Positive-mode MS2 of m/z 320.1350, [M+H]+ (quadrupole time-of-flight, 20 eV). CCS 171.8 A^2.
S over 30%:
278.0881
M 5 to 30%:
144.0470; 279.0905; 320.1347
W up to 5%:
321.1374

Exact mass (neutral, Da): 319.1267
Possible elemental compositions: C14H17N5O4 (-1.0 ppm), C15H18FN5S (+3.2 ppm), C11H23F2NO5S (+3.8 ppm), C17H16F3N3 (-6.0 ppm); 39 CHNOPSFCl formulas within 10 ppm
What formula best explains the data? C15H18FN5S
Calculate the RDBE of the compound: 9
Translate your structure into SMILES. CC(C)n1c(SCc2cc(C#N)ccc2F)nnc1N(C)C
